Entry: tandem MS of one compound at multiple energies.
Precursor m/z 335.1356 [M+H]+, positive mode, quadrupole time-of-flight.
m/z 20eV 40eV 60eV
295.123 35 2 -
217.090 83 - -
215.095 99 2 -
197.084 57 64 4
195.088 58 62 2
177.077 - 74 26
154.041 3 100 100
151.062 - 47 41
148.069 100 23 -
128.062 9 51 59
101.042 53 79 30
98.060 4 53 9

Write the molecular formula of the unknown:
C13H20F2N4O2S
Connectivity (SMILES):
Cn1cc(NC(=O)NCCOC2CCSCC2)c(C(F)F)n1
